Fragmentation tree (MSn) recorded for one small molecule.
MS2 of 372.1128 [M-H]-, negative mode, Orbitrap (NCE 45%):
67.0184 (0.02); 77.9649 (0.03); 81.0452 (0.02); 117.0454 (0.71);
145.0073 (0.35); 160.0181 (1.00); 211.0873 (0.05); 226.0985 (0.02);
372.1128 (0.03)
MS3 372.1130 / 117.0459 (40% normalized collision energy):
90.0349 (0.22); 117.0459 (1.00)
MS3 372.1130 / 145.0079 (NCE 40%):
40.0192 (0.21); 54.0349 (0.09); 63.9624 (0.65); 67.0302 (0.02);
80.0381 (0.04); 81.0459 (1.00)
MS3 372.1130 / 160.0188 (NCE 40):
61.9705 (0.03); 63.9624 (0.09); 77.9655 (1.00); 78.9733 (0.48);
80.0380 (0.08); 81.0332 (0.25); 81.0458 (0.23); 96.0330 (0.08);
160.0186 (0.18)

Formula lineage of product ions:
C17H18N5O3S-, minus C10H13N3O3S gives C7H5N2-
C17H18N5O3S-, minus C13H13N3O gives C4H5N2O2S-
C17H18N5O3S-, minus C13H12N2O gives C4H6N3O2S-
{"formula": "C17H19N5O3S", "smiles": "Cn1cnc(S(=O)(=O)N2CCC(C(=O)Nc3cccc(C#N)c3)CC2)c1", "name": "N-(3-cyanophenyl)-1-[(1-methyl-1H-imidazol-4-yl)sulfonyl]piperidine-4-carboxamide"}
